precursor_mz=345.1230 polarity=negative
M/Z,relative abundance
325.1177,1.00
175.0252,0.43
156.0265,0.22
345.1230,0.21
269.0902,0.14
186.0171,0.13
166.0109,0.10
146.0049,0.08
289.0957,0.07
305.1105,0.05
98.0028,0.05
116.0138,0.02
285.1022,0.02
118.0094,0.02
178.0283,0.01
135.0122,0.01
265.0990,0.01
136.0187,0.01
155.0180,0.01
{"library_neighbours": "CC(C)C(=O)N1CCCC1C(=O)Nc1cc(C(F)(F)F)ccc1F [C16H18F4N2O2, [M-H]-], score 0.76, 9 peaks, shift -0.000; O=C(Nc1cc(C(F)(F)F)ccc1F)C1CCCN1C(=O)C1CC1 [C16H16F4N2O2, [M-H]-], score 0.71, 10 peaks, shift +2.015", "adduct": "[M-H]-", "neutral_mass": "346.1304", "candidate_formulas": "C16H18F4N2O2 (-0.5 ppm), C17H22F3O2P (-1.9 ppm), C19H17F3N2O (+2.8 ppm), C11H16F2N8O3 (-3.1 ppm), C10H24Cl2N6O3 (+4.6 ppm); 75 CHNOPSFCl formulas within 10 ppm", "formula": "C16H18F4N2O2", "fragments": "325.1177 C16H16F3N2O2-; 305.1105 C16H15F2N2O2-; 269.0902 C13H12F3N2O-; 186.0171 C8H3F3NO-; 166.0109 C8H2F2NO-", "neutral_losses": "FH (hydrogen fluoride) to 325.1177", "groups": "amide; benzene ring; piperidine; trifluoromethyl; aryl fluoride", "smiles": "CCC(=O)N1CCCCC1C(=O)Nc1cc(C(F)(F)F)ccc1F", "instrument": "Bruker timsTOF Pro 2", "collision_energy": "20/40/60 eV combined", "ccs": "187.3"}
